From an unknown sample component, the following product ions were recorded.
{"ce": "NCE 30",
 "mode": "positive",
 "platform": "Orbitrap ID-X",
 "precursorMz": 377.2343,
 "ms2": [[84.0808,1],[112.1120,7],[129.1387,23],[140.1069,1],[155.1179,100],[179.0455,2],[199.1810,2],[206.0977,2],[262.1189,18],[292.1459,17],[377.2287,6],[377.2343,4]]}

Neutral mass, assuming [M+H]+: 377.2343 - 1.0073 = 376.2270 Da.
Of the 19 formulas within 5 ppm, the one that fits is C20H29FN4O2 (-1.1 ppm, RDBE 8).
My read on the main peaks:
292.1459 C15H19FN3O2+, loss of piperidine (C5H11N)
155.1179 C8H15N2O+, loss of C12H15FN2O
129.1387 C7H17N2+, loss of C13H13FN2O2
112.1120 C7H14N+, loss of C13H16FN3O2
The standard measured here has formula C20H29FN4O2 and structure O=C(NCCN1CCCCC1)NC1CCN(C(=O)c2ccccc2F)CC1.
